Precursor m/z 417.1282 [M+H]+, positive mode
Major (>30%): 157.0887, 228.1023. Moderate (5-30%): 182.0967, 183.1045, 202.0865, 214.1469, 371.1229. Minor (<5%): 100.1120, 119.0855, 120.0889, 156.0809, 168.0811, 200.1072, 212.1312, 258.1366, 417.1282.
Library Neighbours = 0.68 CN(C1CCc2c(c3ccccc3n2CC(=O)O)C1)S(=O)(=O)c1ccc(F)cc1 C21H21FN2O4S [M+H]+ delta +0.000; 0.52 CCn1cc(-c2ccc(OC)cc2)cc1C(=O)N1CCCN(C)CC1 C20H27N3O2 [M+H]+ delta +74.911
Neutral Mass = 416.1206
Formula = C21H21FN2O4S
Smiles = CN(C1CCc2c(CC(=O)O)c3ccccc3n2C1)S(=O)(=O)c1ccc(F)cc1
Instrument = Orbitrap ID-X
Collision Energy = NCE 30%
